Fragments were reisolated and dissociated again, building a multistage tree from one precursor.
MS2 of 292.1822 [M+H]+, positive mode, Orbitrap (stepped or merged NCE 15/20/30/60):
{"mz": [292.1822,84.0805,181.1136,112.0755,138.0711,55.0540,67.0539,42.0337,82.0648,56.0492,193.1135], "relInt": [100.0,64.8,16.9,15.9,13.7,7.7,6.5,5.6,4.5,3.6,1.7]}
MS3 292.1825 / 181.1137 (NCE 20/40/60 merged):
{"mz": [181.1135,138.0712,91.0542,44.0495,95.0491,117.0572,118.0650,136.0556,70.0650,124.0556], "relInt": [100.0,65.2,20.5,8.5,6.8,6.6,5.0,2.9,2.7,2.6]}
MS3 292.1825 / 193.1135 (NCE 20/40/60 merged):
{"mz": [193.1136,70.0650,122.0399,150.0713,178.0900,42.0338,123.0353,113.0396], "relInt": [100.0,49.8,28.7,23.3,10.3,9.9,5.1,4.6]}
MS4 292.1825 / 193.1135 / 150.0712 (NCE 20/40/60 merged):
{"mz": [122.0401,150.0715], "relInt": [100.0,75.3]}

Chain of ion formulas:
C16H23FN3O+, minus C6H9NO gives C10H14FN2+
C16H23FN3O+, minus C5H9NO gives C11H14FN2+, minus C2H5N gives C9H9FN+
1. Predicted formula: C16H22FN3O
2. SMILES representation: CC1(C(=O)N2CCN(c3ccccc3F)CC2)CCNC1
